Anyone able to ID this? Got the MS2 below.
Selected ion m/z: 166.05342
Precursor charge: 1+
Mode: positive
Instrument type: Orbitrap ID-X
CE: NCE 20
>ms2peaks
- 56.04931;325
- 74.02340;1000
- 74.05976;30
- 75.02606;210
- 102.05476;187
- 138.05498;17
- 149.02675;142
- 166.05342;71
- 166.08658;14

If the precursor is [M+H]+, then M = 166.05342 - 1.0073 = 165.0461 Da.
2 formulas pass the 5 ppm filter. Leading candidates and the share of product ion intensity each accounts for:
C5H11NO3S +1.1 ppm, 99%
C5H9ClFN3 -4.6 ppm, 17%
With C5H11NO3S, the peak at m/z 74.02340 becomes C2H4NO2+; with C5H9ClFN3 it stays unassigned.
Best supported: C5H11NO3S, mass error +1.1 ppm, RDBE 1.
Candidate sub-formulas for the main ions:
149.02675 C5H9O3S+, loss of ammonia (H3N)
102.05476 C4H8NO2+, loss of CH4OS
75.02606 C3H7S+, loss of C2H5NO3
74.02340 C2H4NO2+, loss of C3H8OS
56.04931 C3H6N+, loss of C2H6O3S
Which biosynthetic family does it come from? Amino acids and Peptides; Small peptides
Annotation: C[S+]([O-])CCC(N)C(=O)O, C5H11NO3S
